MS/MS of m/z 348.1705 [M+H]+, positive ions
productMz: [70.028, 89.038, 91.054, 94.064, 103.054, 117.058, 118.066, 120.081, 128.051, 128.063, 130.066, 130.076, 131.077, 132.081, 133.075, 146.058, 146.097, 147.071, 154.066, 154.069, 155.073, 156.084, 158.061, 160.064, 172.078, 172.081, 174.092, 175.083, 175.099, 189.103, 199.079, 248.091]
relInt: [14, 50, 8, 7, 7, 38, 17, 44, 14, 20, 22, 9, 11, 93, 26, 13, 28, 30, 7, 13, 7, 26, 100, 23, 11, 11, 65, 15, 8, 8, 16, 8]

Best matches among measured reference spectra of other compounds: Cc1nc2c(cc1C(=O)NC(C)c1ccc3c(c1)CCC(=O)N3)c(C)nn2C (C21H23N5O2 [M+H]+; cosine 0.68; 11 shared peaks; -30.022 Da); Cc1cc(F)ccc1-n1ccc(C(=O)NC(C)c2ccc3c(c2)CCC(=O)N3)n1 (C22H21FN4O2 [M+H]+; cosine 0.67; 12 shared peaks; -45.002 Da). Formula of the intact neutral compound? C21H21N3O2. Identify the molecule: 1-methyl-N-[1-(2-oxo-1,2,3,4-tetrahydroquinolin-6-yl)ethyl]-1H-indole-2-carboxamide. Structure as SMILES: CC(NC(=O)c1cc2ccccc2n1C)c1ccc2c(c1)CCC(=O)N2. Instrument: Bruker timsTOF Pro 2. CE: 60 eV. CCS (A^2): 200.6.
